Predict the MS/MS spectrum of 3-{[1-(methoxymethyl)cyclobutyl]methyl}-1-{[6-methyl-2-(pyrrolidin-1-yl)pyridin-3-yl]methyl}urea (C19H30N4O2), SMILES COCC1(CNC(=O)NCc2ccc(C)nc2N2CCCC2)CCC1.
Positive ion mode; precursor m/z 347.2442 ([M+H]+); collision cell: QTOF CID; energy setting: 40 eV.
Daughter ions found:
strong (>30%): 175.124 [C11H15N2+] 163.124 [C10H15N2+]
medium (5-30%): 218.130 [C12H16N3O+] 106.066 [C7H8N+]
weak (<5%): 173.108 [C11H13N2+] 161.109 [C10H13N2+] 160.100 [C10H12N2+]
